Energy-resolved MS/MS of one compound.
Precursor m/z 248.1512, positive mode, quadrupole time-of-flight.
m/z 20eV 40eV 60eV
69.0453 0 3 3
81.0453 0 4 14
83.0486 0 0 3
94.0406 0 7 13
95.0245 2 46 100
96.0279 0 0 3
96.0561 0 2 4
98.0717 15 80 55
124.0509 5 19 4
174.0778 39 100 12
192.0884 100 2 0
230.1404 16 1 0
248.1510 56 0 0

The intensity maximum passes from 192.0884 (C8H10N5O+) at low energy to 95.0245 (C4H3N2O+) at high energy.
- What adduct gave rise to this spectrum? [M+H]+
- Formula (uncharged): C12H17N5O
- 2D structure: CCC(C)n1nc(NC(=O)c2cn[nH]c2)cc1C
- Name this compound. N-[1-(butan-2-yl)-5-methyl-1H-pyrazol-3-yl]-1H-pyrazole-4-carboxamide
